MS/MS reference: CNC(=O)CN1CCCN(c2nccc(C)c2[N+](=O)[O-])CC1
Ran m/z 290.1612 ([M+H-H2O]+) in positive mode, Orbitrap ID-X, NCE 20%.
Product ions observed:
High (> 30 %): 157.097 176.082 290.162 | Mid (5–30 %): 115.086 190.098 201.113 215.129 272.151 | Low (≤ 5 %): 101.071 129.102 134.071 135.092 147.079 148.087 160.087 174.103 231.124 262.166
